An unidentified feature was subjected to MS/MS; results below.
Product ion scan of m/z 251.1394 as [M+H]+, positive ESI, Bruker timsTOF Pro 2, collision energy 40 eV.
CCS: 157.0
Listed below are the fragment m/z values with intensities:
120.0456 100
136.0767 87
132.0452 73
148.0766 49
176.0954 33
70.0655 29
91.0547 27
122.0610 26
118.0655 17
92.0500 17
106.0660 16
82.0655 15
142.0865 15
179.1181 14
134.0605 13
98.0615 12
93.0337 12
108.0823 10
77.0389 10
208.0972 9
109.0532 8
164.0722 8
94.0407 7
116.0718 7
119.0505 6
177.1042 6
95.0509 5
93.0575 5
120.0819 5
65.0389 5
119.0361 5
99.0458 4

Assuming [M+H]+, what neutral mass results? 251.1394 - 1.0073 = 250.1321 Da.
Searched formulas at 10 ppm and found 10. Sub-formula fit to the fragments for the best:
C13H18N2O3 +1.5 ppm, 98%
C10H19FN2O4 -3.0 ppm, 16%
C8H19ClN6O +4.9 ppm, 23%
C7H19N6O2P +5.6 ppm, 68%
C11H15FN6 -8.4 ppm, 75%
Fragment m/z 120.0456 (C7H6NO+) is derivable from C13H18N2O3 only; C11H15FN6 lacks the atoms for it.
Fragment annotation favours C13H18N2O3, with a +1.5 ppm error and RDBE of 6.
Formulas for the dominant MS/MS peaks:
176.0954 C10H12N2O+, loss of C3H7O2
148.0766 C9H10NO+, loss of C4H9NO2
136.0767 C8H10NO+, loss of C5H9NO2
132.0452 C8H6NO+, loss of C5H13NO2
122.0610 C7H8NO+, loss of C6H11NO2
120.0456 C7H6NO+, loss of C6H13NO2
118.0655 C8H8N+, loss of C5H11NO3
92.0500 C6H6N+, loss of C7H13NO3
70.0655 C4H8N+, loss of C9H11NO3
Parts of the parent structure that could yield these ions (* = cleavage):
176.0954 *N1CCN(c2ccccc2O)CC1
So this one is 1-[4-(2-hydroxyphenyl)piperazin-1-yl]-2-methoxyethan-1-one, C13H18N2O3, with SMILES COCC(=O)N1CCN(c2ccccc2O)CC1.
